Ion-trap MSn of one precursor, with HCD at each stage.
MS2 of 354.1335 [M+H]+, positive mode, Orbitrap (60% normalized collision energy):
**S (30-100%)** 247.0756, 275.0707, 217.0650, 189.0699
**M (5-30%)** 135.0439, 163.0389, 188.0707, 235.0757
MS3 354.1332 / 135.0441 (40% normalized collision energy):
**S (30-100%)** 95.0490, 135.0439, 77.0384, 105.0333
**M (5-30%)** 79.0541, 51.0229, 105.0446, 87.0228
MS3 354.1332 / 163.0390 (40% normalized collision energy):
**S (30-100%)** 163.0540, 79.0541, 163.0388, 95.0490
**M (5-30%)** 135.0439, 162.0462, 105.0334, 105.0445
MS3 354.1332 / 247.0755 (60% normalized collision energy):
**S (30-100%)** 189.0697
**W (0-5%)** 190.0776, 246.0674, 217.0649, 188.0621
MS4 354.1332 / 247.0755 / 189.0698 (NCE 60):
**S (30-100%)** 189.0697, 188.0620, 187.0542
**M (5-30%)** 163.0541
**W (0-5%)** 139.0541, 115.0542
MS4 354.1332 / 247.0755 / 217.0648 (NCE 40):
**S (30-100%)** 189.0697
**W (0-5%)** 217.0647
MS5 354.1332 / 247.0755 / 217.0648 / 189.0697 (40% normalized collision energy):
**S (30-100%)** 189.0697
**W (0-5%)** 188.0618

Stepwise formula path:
C20H20NO5+, minus C12H13NO3 gives C8H7O2+
C20H20NO5+, minus C11H13NO2 gives C9H7O3+
C20H20NO5+, minus C3H9NO3 gives C17H11O2+, minus C2H2O2 gives C15H9+
C20H20NO5+, minus C3H9NO3 gives C17H11O2+, minus CH2O gives C16H9O+, minus CO gives C15H9+
What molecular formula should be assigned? C20H19NO5. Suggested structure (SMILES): CN1Cc2c(ccc3c2OCO3)C2C(O)Cc3cc4c(cc3C21)OCO4. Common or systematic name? Chelidonine.
